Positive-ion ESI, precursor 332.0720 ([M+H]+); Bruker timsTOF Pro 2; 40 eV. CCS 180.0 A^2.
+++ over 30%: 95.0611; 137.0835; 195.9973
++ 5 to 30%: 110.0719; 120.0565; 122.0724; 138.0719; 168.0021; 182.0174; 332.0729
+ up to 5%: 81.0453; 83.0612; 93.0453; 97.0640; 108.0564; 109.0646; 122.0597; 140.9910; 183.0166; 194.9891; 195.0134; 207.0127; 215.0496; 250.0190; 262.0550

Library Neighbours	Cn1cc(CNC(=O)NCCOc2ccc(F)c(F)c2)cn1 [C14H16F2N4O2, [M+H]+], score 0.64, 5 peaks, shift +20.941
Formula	C15H11ClFN5O
Precursor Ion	C15H12ClFN5O+
Smiles	Cn1nccc1Cc1noc(-c2[nH]c3ccc(F)cc3c2Cl)n1
